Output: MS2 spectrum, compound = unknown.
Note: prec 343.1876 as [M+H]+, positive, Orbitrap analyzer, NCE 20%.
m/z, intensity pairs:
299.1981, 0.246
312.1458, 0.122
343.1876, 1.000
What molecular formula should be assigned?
C17H22N6O2
Functional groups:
pyrrolidine; pyrimidine
Inferred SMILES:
Cc1ncnc(N2CC3CN(c4cc(=O)n(C)c(=O)[nH]4)CC3C2)c1C
